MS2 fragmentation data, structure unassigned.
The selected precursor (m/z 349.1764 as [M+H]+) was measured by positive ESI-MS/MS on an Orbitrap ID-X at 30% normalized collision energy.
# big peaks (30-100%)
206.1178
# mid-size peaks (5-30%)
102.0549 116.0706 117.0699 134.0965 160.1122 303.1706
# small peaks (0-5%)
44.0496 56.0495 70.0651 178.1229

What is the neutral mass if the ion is [M+H]+? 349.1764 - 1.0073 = 348.1691 Da.
Mass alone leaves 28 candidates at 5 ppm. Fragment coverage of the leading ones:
C18H24N2O5 +1.7 ppm, 100%
C16H26F2N2O2S +2.3 ppm, 100%
C12H25N6O4P +4.7 ppm, 94%
Tied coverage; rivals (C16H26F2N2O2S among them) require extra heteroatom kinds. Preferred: C18H24N2O5, +1.7 ppm, RDBE 8.
Peak-by-peak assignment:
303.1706 C17H23N2O3+, loss of formic acid (or H2O + CO) (CH2O2)
206.1178 C12H16NO2+, loss of C6H9NO3
160.1122 C11H14N+, loss of C7H11NO5
116.0706 C5H10NO2+, loss of C13H15NO3
102.0549 C4H8NO2+, loss of C14H17NO3
Compound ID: Enalaprilat; molecular formula C18H24N2O5; SMILES CC(NC(CCc1ccccc1)C(=O)O)C(=O)N1CCCC1C(=O)O
